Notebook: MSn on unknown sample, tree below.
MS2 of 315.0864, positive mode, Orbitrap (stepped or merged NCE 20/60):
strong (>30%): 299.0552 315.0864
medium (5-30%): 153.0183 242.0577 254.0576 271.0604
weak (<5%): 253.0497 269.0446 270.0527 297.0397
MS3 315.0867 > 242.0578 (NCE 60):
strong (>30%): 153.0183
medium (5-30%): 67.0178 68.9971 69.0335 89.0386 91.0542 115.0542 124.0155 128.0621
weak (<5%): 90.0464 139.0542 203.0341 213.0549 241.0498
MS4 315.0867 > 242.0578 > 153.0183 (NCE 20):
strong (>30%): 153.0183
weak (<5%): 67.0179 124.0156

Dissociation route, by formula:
C17H15O6+ -(C3H5O2)-> C14H10O4+
adduct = [M+H]+
formula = C17H14O6
smiles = c1(OC)cc(-c2cc(=O)c3c(O)cc(O)cc3o2)ccc1OC
name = 4'-METHYLCHRYSOERIOL
reported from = Artemisia ludoviciana, Artemisia frigida
